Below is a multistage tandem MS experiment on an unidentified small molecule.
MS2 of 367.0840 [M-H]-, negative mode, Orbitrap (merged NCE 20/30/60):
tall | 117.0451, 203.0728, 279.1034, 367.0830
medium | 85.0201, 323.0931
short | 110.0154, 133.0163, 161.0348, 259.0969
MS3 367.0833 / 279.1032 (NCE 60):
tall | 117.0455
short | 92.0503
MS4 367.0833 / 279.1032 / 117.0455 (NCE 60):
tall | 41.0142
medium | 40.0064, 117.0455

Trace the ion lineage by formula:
C18H12FN4O4-, minus C2O4 gives C16H12FN4-
Question: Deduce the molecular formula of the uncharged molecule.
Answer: C18H13FN4O4
Question: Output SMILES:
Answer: OC(=O)c1ccc(Nc2nc(Nc3cccc(C(=O)O)c3)ncc2F)cc1
